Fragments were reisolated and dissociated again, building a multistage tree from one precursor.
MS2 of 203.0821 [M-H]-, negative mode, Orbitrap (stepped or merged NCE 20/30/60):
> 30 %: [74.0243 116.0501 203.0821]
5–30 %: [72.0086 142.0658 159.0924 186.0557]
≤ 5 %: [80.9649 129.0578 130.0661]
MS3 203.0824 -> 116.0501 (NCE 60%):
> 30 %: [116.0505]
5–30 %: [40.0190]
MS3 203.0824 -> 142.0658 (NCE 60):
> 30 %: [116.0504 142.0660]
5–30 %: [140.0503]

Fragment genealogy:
C11H11N2O2- -(C3H5NO2)-> C8H6N-
C11H11N2O2- -(CH3NO2)-> C10H8N-
Best-fit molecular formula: C11H12N2O2. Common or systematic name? tryptophan. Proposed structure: NC(Cc1c[nH]c2ccccc12)C(=O)O. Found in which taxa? Atractylodes lancea, Solanum lycopersicum, Caenorhabditis elegans, Pisum sativum, among others.
